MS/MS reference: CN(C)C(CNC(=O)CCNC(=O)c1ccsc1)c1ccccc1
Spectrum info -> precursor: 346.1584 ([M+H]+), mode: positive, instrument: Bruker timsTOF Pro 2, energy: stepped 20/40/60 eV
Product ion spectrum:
103.055 [53]
110.990 [1000]
120.081 [534]
140.017 [139]
174.092 [310]
182.028 [448]
301.102 [474]
346.160 [175]
CCS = 178.4
